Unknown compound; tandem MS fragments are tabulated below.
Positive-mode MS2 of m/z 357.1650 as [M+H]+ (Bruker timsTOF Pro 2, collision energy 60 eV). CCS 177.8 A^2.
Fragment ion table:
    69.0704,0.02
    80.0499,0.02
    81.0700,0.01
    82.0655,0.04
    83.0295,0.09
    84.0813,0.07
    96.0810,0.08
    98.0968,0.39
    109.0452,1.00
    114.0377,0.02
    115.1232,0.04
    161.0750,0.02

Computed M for [M+H]+: 357.1650 - 1.0073 = 356.1577
Formula: C17H25FN2O3S, +2.1 ppm, RDBE 6 (one of 69 candidates at 10 ppm).
Here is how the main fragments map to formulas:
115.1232 C6H15N2+, loss of C11H11FO3S
109.0452 C7H6F+, loss of C10H20N2O3S; fluorobenzyl
98.0968 C6H12N+, loss of C11H14FNO3S
96.0810 C6H10N+, loss of C11H16FNO3S
84.0813 C5H10N+, loss of C12H16FNO3S; tetrahydropyridinium (piperidine type)
82.0655 C5H8N+, loss of C12H18FNO3S
Pieces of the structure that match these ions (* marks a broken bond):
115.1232 *NCC1CCCN(*)C1
109.0452 *Cc1cccc(F)c1
98.0968 *CC1CCCN(*)C1
96.0810 *CC1CCCN(*)C1
These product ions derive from CC(C)S(=O)(=O)NCC1CCCN(C(=O)Cc2cccc(F)c2)C1, molecular formula C17H25FN2O3S.
